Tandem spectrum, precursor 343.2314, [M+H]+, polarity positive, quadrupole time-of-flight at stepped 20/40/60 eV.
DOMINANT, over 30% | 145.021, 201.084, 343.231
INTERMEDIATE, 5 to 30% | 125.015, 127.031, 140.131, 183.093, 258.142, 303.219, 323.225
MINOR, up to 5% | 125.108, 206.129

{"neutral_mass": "342.2231", "precursor_ion": "C17H29F2N4O+", "fragments": "323.225 C17H28FN4O+; 201.084 C9H11F2N2O+; 183.093 C9H12FN2O+; 145.021 C5H3F2N2O+; 127.031 C5H4FN2O+", "neutral_losses": "FH (hydrogen fluoride) to 323.225", "formula": "C17H28F2N4O", "rdbe": "5", "groups": "amide; tertiary amine; pyrazole", "smiles": "CC(C)Cn1cc(C(F)F)c(C(=O)N2CCCN(C(C)C)CC2)n1"}
